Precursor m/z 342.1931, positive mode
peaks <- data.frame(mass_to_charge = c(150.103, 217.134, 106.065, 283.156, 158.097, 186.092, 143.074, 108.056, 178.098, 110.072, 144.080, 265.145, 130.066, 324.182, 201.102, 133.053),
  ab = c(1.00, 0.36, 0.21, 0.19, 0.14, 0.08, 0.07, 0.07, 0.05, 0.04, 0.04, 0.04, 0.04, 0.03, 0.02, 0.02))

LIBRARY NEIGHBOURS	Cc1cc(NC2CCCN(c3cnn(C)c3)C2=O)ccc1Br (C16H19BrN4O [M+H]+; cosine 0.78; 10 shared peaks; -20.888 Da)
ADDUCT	[M+H]+
CANDIDATE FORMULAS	C18H23N5O2 (+1.9 ppm), C17H27NO6 (+5.8 ppm), C13H21F2N9 (-8.7 ppm); 33 CHNOPSFCl formulas within 10 ppm
FORMULA	C18H23N5O2
FRAGMENTS	217.134 C13H17N2O+; 150.103 C8H12N3+; 106.065 C7H8N+
SMILES	CNC(=O)Cc1ccc(NC2CCCN(c3cnn(C)c3)C2=O)cc1
INSTRUMENT	Bruker timsTOF Pro 2
COLLISION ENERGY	40 eV
CCS	177.4
